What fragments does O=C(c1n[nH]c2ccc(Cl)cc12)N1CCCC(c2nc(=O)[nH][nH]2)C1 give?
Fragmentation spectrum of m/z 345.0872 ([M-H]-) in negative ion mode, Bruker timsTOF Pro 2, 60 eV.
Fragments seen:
strong (>30%): 151.007 167.094
medium (5-30%): 98.036 115.030 149.988
weak (<5%): 165.077 176.002
CCS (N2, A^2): 179.3
